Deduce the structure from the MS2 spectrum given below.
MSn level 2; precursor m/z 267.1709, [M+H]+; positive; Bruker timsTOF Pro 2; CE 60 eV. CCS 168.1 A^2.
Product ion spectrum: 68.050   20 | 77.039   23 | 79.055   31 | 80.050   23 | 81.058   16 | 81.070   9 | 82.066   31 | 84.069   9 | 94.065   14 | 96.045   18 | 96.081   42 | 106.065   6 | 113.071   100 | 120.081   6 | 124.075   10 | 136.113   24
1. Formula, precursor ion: C14H23N2O3+
2. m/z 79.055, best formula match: C6H7+
3. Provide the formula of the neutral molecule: C14H22N2O3
4. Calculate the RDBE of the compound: 5
5. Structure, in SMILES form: CCOC1CC(C(=O)N2CCC3(CNC(=O)C3)C2)C1
6. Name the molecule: 7-(3-ethoxycyclobutanecarbonyl)-2,7-diazaspiro[4.4]nonan-3-one
